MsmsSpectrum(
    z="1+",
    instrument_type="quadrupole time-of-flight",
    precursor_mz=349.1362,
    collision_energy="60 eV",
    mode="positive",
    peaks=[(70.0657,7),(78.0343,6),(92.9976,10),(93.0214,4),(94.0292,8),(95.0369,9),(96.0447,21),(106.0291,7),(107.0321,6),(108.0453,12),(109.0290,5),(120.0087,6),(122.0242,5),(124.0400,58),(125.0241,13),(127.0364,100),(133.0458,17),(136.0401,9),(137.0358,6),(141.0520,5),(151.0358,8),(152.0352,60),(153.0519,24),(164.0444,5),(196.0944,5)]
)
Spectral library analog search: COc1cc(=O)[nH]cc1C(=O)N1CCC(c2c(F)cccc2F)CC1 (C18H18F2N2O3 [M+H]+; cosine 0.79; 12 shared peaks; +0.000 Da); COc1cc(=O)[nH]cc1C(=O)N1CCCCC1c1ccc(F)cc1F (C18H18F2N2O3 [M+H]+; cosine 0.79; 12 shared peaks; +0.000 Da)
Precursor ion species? [M+H]+
Monoisotopic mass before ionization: 348.1285
Which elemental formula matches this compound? C18H18F2N2O3
Key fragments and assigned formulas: 153.0519 C9H7F2+; 152.0352 C7H6NO3+; 127.0364 C7H5F2+
Hallmark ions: 70.0657 = pyrrolinium (proline/pyrrolidine immonium)
Elucidated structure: COc1cc(=O)[nH]cc1C(=O)N1CCCC1Cc1cc(F)ccc1F
